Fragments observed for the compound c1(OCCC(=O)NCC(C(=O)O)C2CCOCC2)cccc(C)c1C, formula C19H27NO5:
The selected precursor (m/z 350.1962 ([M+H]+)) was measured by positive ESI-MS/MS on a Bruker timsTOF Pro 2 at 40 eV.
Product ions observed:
**dominant, above 30% of base peak** 95.049 [C6H7O+] / 135.081 [C9H11O+] / 177.091 [C11H13O2+]
**intermediate, 5-30%** 105.070 [C8H9+] / 139.076 [C8H11O2+] / 127.075 [C7H11O2+] / 83.049 [C5H7O+] / 97.065 [C6H9O+] / 67.055 [C5H7+] / 93.070 [C7H9+] / 112.076 [C6H10NO+] / 81.070 [C6H9+] / 95.086 [C7H11+] / 157.087 [C8H13O3+] / 77.039 [C6H5+] / 107.085 [C8H11+]
CCS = 188.8
